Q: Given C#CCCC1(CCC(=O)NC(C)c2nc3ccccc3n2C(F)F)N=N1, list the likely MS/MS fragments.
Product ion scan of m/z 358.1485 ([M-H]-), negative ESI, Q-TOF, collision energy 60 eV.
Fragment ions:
large	160.088 [C9H10N3-], 143.062 [C9H7N2-], 117.046 [C7H5N2-]
small	144.056 [C8H6N3-], 141.046 [C9H5N2-]
